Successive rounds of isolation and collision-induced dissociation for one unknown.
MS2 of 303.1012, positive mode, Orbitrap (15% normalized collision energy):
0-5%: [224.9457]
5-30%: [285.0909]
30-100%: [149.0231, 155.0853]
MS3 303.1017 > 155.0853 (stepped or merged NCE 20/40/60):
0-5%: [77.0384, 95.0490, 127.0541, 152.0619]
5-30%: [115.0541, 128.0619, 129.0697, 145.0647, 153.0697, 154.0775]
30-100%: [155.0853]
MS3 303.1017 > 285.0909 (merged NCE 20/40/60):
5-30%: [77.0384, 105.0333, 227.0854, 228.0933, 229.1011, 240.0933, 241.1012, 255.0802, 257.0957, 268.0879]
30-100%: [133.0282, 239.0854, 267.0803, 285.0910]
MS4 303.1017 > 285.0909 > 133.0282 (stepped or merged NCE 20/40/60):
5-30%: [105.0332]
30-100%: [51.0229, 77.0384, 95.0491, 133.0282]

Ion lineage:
C20H15O3+ -(C8H4O3)-> C12H11+
C20H15O3+ -(H2O)-> C20H13O2+ -(C12H8)-> C8H5O2+
ADDUCT	[M+H]+
FORMULA	C20H14O3
SMILES	O=C(O)c1ccccc1C(=O)c1ccc2c3c(cccc13)CC2
